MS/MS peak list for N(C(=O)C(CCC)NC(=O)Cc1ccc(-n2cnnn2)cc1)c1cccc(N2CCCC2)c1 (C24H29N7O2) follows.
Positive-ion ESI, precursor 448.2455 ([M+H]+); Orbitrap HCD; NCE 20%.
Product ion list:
<mz_values>72.0807 159.0552 163.1228 230.1289 258.1246</mz_values>
<intensity_values>275 22 1000 146 29</intensity_values>
<ann>"C4H10N+" "C9H7N2O+" "C10H15N2+" "C13H16N3O+" "C14H16N3O2+"</ann>
